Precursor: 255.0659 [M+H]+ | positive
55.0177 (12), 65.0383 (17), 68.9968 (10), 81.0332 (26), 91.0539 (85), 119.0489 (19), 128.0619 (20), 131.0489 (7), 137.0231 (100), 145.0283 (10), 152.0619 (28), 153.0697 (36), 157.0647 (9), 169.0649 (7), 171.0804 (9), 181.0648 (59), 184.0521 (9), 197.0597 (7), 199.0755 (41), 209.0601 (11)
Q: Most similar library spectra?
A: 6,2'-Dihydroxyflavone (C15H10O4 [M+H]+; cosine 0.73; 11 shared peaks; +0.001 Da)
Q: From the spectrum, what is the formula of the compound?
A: C15H10O4
Q: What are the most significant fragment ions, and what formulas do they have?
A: 181.0648 C13H9O+; 137.0231 C7H5O3+; 91.0539 C7H7+
Q: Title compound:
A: Hispidol
Q: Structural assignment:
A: c1cc2c(cc1O)OC(=Cc1ccc(O)cc1)C2=O
Q: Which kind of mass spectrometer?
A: Orbitrap ID-X
Q: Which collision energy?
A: 60% (normalized)
